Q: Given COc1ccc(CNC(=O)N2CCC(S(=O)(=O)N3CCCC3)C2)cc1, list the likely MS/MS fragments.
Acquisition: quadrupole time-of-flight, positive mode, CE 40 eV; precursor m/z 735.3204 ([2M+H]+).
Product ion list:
mz,intensity
121.0650,100
205.1013,6
231.0798,15
CCS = 267.9
